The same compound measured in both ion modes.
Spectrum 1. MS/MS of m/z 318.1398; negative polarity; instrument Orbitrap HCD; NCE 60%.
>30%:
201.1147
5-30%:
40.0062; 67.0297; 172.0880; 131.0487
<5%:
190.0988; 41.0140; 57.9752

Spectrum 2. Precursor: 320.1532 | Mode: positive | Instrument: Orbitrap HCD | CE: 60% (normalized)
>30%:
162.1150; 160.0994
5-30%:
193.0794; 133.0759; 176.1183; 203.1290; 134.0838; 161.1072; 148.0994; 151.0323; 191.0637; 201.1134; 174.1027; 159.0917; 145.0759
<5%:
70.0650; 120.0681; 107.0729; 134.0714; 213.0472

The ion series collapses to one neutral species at 319.1471 from 318.1398 as [M-H]-; 319.1459 from 320.1532 as [M+H]+.
{"formula": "C15H21N5OS", "fragments": "from the [M+H]+ precursor, 176.1183 C10H14N3+, 162.1150 C10H14N2+, 160.0994 C10H12N2+, 134.0838 C8H10N2+, 133.0759 C8H9N2+", "smiles": "COC(C)c1nsc(NCc2ccnc(N3CCCC3)c2)n1"}
